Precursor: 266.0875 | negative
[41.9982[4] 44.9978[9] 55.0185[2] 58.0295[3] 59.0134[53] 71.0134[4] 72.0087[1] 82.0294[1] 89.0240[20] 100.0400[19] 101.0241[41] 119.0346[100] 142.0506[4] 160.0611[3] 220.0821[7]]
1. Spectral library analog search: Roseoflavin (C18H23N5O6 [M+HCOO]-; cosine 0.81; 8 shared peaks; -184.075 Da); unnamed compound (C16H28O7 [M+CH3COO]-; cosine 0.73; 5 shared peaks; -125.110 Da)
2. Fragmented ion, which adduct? [M+HCOO]-
3. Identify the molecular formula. C8H15NO6
4. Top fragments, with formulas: 220.0821 C8H14NO6-; 142.0506 C6H8NO3-; 119.0346 C4H7O4-; 101.0241 C4H5O3-; 100.0400 C4H6NO2-; 89.0240 C3H5O3-; 59.0134 C2H3O2-; 44.9978 CHO2-
5. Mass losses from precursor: CH2O2 (formic acid from the adduct) to 220.0821
6. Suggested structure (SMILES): CC(=O)NC1C(O)OC(CO)C(O)C1O
7. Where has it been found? Homo sapiens, Escherichia coli and others
8. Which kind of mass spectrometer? Orbitrap ID-X
9. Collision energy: stepped or merged NCE 15/20/60
